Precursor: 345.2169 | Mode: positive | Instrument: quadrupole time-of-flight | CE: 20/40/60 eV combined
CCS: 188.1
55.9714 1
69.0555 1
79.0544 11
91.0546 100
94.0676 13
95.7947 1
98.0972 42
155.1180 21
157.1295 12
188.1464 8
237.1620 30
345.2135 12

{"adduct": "[M+H]+", "neutral_mass": "344.2100", "formula": "C20H28N2O3", "precursor_ion": "C20H29N2O3+", "fragments": "155.1180 C8H15N2O+; 98.0972 C6H12N+; 91.0546 C7H7+", "groups": "amide, benzene ring, piperidine", "smiles": "CC(=O)NCC1CCN(C(=O)C2CC(OCc3ccccc3)C2)CC1"}
